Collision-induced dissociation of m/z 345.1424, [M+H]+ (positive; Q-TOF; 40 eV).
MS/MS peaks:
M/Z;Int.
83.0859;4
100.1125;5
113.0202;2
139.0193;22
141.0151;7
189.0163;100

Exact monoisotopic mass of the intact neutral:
344.1348
PRECURSOR_FORMULA:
C16H20F3N2O3+
Assigned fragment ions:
189.0163 C8H4F3O2+; 141.0151 C7H3F2O+; 139.0193 C7H4FO2+
Q: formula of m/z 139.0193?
C7H4FO2+
Neutral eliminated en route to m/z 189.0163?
C8H16N2O
Proposed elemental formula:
C16H19F3N2O3
Total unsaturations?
7
Annotated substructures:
amide; benzene ring; aryl fluoride
Structure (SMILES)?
C(F)(F)Oc1cc(F)ccc1C(=O)NCC(=O)NC1CCCCC1
